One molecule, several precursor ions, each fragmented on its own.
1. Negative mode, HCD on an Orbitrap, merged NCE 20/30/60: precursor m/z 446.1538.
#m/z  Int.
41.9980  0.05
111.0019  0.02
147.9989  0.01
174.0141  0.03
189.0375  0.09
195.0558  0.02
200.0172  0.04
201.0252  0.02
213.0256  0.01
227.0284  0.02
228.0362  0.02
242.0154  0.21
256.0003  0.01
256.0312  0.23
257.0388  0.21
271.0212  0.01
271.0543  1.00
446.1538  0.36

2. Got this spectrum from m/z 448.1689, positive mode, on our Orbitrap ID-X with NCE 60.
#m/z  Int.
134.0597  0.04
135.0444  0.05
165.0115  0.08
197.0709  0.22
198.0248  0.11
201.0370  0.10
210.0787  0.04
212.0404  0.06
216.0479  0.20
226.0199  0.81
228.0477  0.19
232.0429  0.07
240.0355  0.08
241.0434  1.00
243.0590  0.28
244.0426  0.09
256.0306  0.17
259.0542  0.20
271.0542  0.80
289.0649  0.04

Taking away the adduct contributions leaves 447.1611 from 446.1538 as [M-H]-, 447.1616 from 448.1689 as [M+H]+.
FORMULA	C25H25N3O3S
FRAGMENTS	from the [M-H]- precursor, 271.0543 C14H11N2O2S-, 257.0388 C13H9N2O2S-, 256.0312 C13H8N2O2S-, 242.0154 C12H6N2O2S-, 41.9980 CNO-
SMILES	c1cc(OC)ccc1-c1csc2ncn(CC(=O)Nc3c(CC)cccc3CC)c(=O)c12
NAME	N-(2,6-diethylphenyl)-2-(5-(4-methoxyphenyl)-4-oxothieno[2,3-d]pyrimidin-3(4H)-yl)acetamide
